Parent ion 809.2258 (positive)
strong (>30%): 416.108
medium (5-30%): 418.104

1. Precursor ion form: [2M+Na]+
2. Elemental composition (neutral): C18H23N3O3S2
3. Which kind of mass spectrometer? Bruker timsTOF Pro 2
4. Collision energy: 20/40/60 eV combined
5. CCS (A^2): 268.0
